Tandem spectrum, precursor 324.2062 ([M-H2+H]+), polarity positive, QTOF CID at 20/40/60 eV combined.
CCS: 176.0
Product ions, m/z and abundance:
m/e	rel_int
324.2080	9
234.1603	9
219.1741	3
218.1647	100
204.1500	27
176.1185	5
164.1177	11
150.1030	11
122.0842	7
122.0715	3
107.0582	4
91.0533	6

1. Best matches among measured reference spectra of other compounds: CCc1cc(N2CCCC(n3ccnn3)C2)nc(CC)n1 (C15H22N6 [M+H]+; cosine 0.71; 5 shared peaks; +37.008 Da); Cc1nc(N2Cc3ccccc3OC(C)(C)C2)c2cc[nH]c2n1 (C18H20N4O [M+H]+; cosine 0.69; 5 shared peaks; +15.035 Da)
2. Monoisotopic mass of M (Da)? 325.2154
3. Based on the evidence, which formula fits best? C20H27N3O
4. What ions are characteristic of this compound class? 91.0533 = benzyl/tropylium
5. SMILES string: CC(C)c1nccc(N2CCCC(CO)(Cc3ccccc3)C2)n1
6. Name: {3-benzyl-1-[2-(propan-2-yl)pyrimidin-4-yl]piperidin-3-yl}methanol
